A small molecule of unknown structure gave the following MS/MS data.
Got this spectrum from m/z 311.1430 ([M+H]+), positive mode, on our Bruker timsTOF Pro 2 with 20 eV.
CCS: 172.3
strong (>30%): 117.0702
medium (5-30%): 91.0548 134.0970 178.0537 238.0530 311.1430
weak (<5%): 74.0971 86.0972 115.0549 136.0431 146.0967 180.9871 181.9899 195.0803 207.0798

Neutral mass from [M+H]+: 311.1430 - 1.0073 = 310.1357 Da.
Mass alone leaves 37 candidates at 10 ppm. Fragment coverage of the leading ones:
C13H16F2N6O +1.2 ppm, 91%
C15H22N2O3S +2.0 ppm, 96%
C16H15FN6 +4.8 ppm, 96%
C13H19FN6S -6.0 ppm, 91%
Fragment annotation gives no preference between C15H22N2O3S and C16H15FN6; C15H22N2O3S is the formula (+2.0 ppm, RDBE 6).
Assigned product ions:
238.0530 C11H12NO3S+, loss of diethylamine (C4H11N)
178.0537 C6H12NO3S+, loss of C9H11N
134.0970 C9H12N+, loss of C6H11NO3S
117.0702 C9H9+, loss of C6H14N2O3S
91.0548 C7H7+, loss of C8H16N2O3S; benzyl/tropylium
Substructures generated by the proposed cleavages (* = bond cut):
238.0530 *S(=O)(=O)CC(=O)NCC1Cc2ccccc21
178.0537 *C(=O)CS(=O)(=O)N(CC)CC
134.0970 *NCC1Cc2ccccc21
117.0702 *CC1Cc2ccccc21
Answer: N-({bicyclo[4.2.0]octa-1,3,5-trien-7-yl}methyl)-2-(diethylsulfamoyl)acetamide; C15H22N2O3S; CCN(CC)S(=O)(=O)CC(=O)NCC1Cc2ccccc21
